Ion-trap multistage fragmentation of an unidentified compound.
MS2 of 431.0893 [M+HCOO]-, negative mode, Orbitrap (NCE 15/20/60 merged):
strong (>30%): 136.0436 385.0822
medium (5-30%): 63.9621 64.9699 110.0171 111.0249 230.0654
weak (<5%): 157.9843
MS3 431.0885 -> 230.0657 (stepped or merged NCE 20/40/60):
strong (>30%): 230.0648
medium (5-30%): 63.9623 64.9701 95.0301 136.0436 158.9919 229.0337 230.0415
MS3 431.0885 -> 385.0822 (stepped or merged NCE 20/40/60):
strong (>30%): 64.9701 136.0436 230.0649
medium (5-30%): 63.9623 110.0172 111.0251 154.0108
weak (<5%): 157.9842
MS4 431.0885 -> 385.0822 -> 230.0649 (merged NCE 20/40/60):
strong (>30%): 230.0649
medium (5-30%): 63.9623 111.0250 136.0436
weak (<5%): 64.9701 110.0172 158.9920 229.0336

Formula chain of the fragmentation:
C18H18F3N2O5S- -(C8H5F2NO3)-> C10H13FNO2S-
C18H18F3N2O5S- -(CH2O2)-> C17H16F3N2O3S-
1. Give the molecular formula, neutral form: C17H17F3N2O3S
2. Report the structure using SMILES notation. CCC(C)NS(=O)(=O)c1ccc(F)c(C(=O)Nc2ccc(F)c(F)c2)c1
